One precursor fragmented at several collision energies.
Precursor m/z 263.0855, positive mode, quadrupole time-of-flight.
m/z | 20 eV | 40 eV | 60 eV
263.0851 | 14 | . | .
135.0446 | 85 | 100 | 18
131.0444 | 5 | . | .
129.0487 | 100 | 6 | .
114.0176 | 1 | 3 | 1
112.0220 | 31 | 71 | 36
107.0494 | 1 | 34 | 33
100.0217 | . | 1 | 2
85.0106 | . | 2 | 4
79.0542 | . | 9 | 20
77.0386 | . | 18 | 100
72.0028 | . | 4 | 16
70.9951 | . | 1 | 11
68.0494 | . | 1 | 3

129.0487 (C5H9N2S+) dominates at low energy and 77.0386 (C6H5+) at high energy.
Adduct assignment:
[M+H]+
Provide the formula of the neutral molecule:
C13H14N2O2S
Candidate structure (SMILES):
Cc1ccc(O)c(C(=O)NCc2nc(C)cs2)c1
